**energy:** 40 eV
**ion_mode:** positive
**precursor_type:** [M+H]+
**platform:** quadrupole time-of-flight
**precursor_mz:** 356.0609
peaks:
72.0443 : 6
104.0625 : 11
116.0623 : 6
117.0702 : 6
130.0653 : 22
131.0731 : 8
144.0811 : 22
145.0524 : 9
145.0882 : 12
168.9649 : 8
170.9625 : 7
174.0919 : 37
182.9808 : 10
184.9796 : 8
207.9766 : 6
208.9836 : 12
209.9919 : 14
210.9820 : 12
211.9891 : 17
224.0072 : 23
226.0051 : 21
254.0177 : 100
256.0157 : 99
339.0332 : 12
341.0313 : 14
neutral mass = 355.0532
precursor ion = C14H19BrN3O3+
fragments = 254.0177 C11H13BrNO+, 224.0072 C10H11BrN+, 174.0919 C11H12NO+
formula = C14H18BrN3O3
rdbe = 7
groups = amide; tertiary amine; urea; benzene ring; morpholine; aryl bromide
name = {3-[2-(4-bromophenyl)morpholin-4-yl]propanoyl}urea
smiles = NC(=O)NC(=O)CCN1CCOC(c2ccc(Br)cc2)C1
